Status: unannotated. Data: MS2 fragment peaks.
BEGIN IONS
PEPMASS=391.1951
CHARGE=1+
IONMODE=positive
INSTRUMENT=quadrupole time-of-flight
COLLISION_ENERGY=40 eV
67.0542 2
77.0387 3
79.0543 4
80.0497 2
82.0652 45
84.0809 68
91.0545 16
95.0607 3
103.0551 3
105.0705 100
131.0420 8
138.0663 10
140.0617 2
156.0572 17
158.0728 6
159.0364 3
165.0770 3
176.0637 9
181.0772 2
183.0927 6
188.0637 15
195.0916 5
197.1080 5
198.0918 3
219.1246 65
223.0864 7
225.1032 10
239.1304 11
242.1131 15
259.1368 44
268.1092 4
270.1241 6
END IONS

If [M+H]+ is correct, the neutral compound is 391.1951 - 1.0073 = 390.1878 Da.
Against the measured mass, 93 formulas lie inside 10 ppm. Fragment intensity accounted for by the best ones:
C15H22N10O3 +0.5 ppm, 100%
C12H23FN10O4 -2.4 ppm, 100%
C20H24F2N4O2 +2.8 ppm, 100%
Both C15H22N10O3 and C20H24F2N4O2 rationalize the MS/MS pattern to the same extent, and the correct formula is C20H24F2N4O2 (+2.8 ppm, RDBE 10).
Working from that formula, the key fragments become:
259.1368 C11H17F2N4O+, loss of C9H8O
239.1304 C11H16FN4O+, loss of C9H9FO
188.0637 C7H8F2N3O+, loss of C13H17NO
176.0637 C6H8F2N3O+, loss of C14H17NO
156.0572 C6H7FN3O+, loss of C14H18FNO
138.0663 C6H8N3O+, loss of C14H17F2NO
91.0545 C7H7+, loss of C13H18F2N4O2; benzyl/tropylium
84.0809 C5H10N+, loss of C15H15F2N3O2; tetrahydropyridinium (piperidine type)
82.0652 C5H8N+, loss of C15H17F2N3O2
Annotation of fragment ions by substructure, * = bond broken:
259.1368 *N1CCC(NC(=O)Cn2ccc(C(F)F)n2)CC1
188.0637 *C(*)NC(=O)Cn1ccc(C(F)F)n1
176.0637 *NC(=O)Cn1ccc(C(F)F)n1
91.0545 *Cc1ccccc1
The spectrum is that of 2-[3-(difluoromethyl)-1H-pyrazol-1-yl]-N-[1-(3-phenylpropanoyl)piperidin-4-yl]acetamide, C20H24F2N4O2, SMILES O=C(Cn1ccc(C(F)F)n1)NC1CCN(C(=O)CCc2ccccc2)CC1.
